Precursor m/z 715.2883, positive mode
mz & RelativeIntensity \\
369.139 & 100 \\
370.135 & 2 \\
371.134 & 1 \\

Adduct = [2M+Na]+
Formula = C16H21F3N2O3
Precursor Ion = C32H42F6N4NaO6+
Instrument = Bruker timsTOF Pro 2
Collision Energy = 40 eV
Ccs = 261.9
